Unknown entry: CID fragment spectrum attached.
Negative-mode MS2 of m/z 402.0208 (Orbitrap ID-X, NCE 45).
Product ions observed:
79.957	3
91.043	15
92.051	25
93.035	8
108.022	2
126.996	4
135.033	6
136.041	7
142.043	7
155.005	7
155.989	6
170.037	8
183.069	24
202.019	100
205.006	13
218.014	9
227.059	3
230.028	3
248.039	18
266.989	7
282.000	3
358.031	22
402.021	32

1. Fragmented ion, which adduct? [M-H]-
2. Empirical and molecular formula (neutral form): C19H14ClNO5S
3. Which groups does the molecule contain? carboxylic acid; aniline nitrogen; sulfonamide; benzene ring; aryl chloride
4. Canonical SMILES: O=C(O)c1cccc(NS(=O)(=O)c2ccc(Oc3ccccc3Cl)cc2)c1
